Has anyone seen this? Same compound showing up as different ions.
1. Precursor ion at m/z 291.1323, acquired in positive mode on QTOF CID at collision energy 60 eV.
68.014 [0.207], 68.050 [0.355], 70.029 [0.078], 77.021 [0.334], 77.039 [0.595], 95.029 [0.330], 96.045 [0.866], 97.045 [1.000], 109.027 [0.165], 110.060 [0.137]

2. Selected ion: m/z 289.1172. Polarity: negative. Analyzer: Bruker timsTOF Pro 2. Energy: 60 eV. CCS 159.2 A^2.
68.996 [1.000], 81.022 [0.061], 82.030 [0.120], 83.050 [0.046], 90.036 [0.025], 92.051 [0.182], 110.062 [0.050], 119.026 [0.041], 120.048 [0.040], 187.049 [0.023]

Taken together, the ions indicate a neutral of 290.1250 from 291.1323 as [M+H]+, 290.1245 from 289.1172 as [M-H]-.
Formula: C13H17F3N2O2
Fragments: from the [M-H]- precursor, 92.051 C6H6N-; 82.030 C4H4NO-; 81.022 C4H3NO-; 68.996 CF3-
Smiles: C1CC1C(C)(NC(=O)c1c(CC)noc1C)C(F)(F)F
